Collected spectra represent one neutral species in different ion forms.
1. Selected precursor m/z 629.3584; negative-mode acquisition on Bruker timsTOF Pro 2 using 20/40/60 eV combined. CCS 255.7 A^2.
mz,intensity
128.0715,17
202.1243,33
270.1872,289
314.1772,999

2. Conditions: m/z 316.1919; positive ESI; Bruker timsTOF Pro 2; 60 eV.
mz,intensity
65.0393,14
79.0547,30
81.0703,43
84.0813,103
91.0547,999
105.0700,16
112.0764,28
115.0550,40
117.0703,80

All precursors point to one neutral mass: 315.1828 from 629.3584 as [2M-H]-; 315.1846 from 316.1919 as [M+H]+.
Determine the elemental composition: C19H25NO3. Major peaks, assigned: from the [2M-H]- precursor, 314.1772 C19H24NO3-, 270.1872 C18H24NO-, 202.1243 C13H16NO-. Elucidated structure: O=C(O)C1CCCN(C(=O)C2CCC(c3ccccc3)CC2)C1.
